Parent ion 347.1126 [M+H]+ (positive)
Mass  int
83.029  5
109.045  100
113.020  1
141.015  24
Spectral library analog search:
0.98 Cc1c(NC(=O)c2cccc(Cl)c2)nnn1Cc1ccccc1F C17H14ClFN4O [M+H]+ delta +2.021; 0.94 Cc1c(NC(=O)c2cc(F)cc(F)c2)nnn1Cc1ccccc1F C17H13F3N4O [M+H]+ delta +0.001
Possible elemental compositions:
C14H22F4OS2 (+1.5 ppm), C13H21F3O5S (-2.5 ppm), C17H13F3N4O (+3.4 ppm), C12H19F4N2O3P (-4.7 ppm); 91 CHNOPSFCl formulas within 10 ppm
Q: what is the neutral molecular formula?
C17H13F3N4O
Total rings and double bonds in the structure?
12
Annotated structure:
Cc1c(NC(=O)c2ccc(F)cc2F)nnn1Cc1ccccc1F
MS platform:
Bruker timsTOF Pro 2
Which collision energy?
40 eV
CCS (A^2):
175.8
